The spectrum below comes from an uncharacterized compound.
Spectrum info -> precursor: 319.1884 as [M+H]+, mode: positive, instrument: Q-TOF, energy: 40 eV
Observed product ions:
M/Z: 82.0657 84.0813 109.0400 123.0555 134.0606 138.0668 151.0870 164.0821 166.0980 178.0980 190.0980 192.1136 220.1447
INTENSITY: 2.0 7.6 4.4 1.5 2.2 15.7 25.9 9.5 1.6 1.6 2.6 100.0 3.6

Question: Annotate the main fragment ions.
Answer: 220.1447 C12H18N3O+, 192.1136 C10H14N3O+, 164.0821 C8H10N3O+, 151.0870 C8H11N2O+, 138.0668 C6H8N3O+, 109.0400 C5H5N2O+, 84.0813 C5H10N+
Question: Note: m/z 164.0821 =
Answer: C8H10N3O+
Question: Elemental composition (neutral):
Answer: C15H22N6O2
Question: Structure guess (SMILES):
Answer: CCOc1cc(N2CCCC(n3cc(CO)nn3)C2)nc(C)n1
Question: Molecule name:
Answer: {1-[1-(6-ethoxy-2-methylpyrimidin-4-yl)piperidin-3-yl]-1H-1,2,3-triazol-4-yl}methanol
